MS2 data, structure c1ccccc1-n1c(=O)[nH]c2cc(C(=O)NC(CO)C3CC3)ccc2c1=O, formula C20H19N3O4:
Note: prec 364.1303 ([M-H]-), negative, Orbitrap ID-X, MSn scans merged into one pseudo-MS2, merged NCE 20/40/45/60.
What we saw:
- above 30% of base peak: 237.0670 [C14H9N2O2-],41.9984 [CNO-],364.1302 [C20H18N3O4-]
- 5-30%: 75.0240 [C6H3-],118.0299,126.0561 [C6H8NO2-],202.0873
- below 5%: 117.0459 [C7H5N2-],245.0931
